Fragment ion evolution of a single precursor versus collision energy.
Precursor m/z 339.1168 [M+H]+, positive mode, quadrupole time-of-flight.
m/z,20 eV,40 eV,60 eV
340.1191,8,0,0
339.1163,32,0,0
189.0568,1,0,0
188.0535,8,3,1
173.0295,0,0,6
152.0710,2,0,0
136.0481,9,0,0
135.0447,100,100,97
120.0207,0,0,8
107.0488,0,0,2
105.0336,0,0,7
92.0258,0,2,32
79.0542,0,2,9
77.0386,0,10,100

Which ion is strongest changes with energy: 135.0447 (C8H7O2+) at the low end, 77.0386 (C6H5+) at the high end.
Assigned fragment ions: 135.0447 C8H7O2+; 92.0258 C6H4O+; 77.0386 C6H5+
What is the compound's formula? C19H18N2O2S
Resolved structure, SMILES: COc1ccccc1C(=O)N1CCCC1c1nc2ccccc2s1
